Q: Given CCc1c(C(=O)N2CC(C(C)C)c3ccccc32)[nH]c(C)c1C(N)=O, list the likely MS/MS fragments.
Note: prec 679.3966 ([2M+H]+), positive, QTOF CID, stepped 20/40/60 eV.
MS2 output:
146.0970 ... 2% = C10H12N+, 162.0559 ... 3% = C9H8NO2+, 162.1280 ... 39% = C11H16N+, 179.0819 ... 30% = C9H11N2O2+, 188.1070 ... 5% = C12H14NO+, 206.1185 ... 3%, 340.2026 ... 100% = C20H26N3O2+
